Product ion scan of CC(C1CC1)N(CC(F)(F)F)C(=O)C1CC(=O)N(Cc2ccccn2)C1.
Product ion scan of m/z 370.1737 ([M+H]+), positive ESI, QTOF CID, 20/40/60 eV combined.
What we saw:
m=370.1747 i=1.000, m=302.1117 i=0.414, m=121.0766 i=0.308, m=92.0503 i=0.215, m=203.0820 i=0.082, m=109.0768 i=0.030, m=194.0428 i=0.020
Collision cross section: 180.6
